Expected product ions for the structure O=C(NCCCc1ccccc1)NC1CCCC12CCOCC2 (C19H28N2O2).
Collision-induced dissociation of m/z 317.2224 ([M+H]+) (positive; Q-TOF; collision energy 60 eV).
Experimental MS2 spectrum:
ABUNDANT: m/z 91.0550 [C7H7+] 95.0861 [C7H11+]
LESS ABUNDANT: m/z 67.0551 [C5H7+] 77.0392 [C6H5+] 79.0550 [C6H7+] 93.0707 [C7H9+]
LOW ABUNDANCE: m/z 65.0393 [C5H5+] 81.0706 [C6H9+] 109.1018 [C8H13+] 117.0696 [C9H9+]
Collision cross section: 173.1
